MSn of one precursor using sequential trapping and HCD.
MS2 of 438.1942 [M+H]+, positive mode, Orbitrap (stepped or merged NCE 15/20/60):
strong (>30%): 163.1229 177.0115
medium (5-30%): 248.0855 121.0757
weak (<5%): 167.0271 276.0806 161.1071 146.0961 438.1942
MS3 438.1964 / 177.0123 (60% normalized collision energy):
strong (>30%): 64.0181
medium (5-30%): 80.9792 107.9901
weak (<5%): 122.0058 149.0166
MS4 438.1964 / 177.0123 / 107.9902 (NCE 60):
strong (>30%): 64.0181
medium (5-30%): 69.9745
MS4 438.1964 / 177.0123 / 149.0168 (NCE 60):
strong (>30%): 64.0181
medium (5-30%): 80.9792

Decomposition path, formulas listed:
C23H28N5O2S+, minus C15H23N3O gives C8H5N2OS+, minus CO gives C7H5N2S+
Question: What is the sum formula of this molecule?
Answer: C23H27N5O2S
Question: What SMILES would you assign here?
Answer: CCCC(NC(=O)c1cnc2snc(C)c2c1)C(=O)Nc1cccc(N2CCCC2)c1
